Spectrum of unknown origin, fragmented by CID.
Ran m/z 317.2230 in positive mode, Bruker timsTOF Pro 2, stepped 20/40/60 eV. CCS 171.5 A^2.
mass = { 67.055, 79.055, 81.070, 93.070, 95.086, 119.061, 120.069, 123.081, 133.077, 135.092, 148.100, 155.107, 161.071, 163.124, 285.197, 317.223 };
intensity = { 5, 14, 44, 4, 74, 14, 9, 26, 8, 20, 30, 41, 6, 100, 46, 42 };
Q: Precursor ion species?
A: [M+H]+
Q: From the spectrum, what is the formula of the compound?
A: C19H28N2O2
Q: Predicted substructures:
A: amide; methoxy; aniline nitrogen; benzene ring
Q: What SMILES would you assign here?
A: COC1CCCC(CC(=O)N2CCCN(C)c3ccccc32)C1
